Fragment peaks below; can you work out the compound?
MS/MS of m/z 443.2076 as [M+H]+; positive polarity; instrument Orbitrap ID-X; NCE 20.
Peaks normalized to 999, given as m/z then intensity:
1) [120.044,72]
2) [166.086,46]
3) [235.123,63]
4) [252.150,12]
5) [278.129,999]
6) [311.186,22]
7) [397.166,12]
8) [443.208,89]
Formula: C26H26N4O3
Smiles: CCOC(=O)c1ccccc1NC(=O)NCC(c1cccnc1)c1cn(C)c2ccccc12
Name: ETHYL 2-({[2-(1-METHYL-1H-INDOL-3-YL)-2-(PYRIDIN-3-YL)ETHYL]CARBAMOYL}AMINO)BENZOATE
